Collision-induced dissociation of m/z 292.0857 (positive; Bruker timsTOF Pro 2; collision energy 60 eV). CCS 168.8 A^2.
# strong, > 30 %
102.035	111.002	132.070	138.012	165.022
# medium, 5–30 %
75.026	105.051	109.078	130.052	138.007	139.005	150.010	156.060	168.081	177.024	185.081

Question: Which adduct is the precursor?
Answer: [M+H]+
Question: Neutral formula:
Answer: C14H14ClN3O2
Question: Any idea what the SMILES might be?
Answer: O=C(Nc1cnn(-c2ccccc2Cl)c1)C1CCCO1
